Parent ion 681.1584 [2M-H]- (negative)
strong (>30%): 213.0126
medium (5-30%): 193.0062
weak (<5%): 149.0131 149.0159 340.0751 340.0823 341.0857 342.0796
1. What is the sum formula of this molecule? C16H17ClFNO4
2. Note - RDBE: 8
3. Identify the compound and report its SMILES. O=C(O)CC1CN(C(=O)C2CC2c2c(F)cccc2Cl)CCO1
4. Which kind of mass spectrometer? Bruker timsTOF Pro 2
5. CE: 60 eV
6. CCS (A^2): 234.9
